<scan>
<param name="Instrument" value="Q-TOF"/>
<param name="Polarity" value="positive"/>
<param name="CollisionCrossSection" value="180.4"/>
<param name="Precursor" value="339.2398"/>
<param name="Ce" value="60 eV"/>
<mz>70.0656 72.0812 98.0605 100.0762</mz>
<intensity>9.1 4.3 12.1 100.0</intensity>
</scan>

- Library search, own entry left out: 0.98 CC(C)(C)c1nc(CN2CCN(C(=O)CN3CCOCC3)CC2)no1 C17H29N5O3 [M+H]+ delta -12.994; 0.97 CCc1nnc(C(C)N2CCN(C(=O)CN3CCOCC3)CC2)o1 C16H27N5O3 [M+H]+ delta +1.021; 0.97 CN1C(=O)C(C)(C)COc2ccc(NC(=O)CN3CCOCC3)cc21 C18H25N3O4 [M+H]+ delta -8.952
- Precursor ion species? [M+H]+
- Molecular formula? C17H30N4O3
- What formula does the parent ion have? C17H31N4O3+
- Annotated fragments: 100.0762 C5H10NO+, 98.0605 C5H8NO+, 72.0812 C4H10N+, 70.0656 C4H8N+
- Canonical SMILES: O=C(CN1CCN(C(=O)CN2CCOCC2)CC1)N1CCCCC1
- Known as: 2-(morpholin-4-yl)-1-{4-[2-oxo-2-(piperidin-1-yl)ethyl]piperazin-1-yl}ethan-1-one
